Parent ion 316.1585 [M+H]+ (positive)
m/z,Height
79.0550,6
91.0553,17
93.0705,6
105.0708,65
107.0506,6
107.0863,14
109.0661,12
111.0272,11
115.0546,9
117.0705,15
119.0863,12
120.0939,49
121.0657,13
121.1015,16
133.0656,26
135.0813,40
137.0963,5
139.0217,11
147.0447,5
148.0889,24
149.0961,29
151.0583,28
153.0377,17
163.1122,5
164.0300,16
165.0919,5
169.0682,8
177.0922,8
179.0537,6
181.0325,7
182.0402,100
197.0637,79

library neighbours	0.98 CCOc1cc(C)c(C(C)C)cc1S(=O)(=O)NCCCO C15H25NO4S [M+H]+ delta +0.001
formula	C15H25NO4S
fragments	197.0637 C10H13O2S+; 182.0402 C9H10O2S+; 135.0813 C9H11O+; 120.0939 C9H12+; 105.0708 C8H9+
name	2-ethoxy-N-(2-hydroxypropyl)-4-methyl-5-(propan-2-yl)benzene-1-sulfonamide
smiles	O=S(=O)(NCC(C)O)c1cc(C(C)C)c(C)cc1OCC
instrument	Bruker timsTOF Pro 2
collision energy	40 eV
ccs	176.8
